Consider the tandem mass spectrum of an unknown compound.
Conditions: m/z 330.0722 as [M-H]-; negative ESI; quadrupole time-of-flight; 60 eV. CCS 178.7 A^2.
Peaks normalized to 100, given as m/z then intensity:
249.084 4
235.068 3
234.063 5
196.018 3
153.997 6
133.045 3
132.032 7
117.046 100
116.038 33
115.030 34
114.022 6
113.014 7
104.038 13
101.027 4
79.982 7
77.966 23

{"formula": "C16H14FN3O2S", "smiles": "N#Cc1cc(S(N)(=O)=O)ccc1NC1CCc2ccc(F)cc21"}
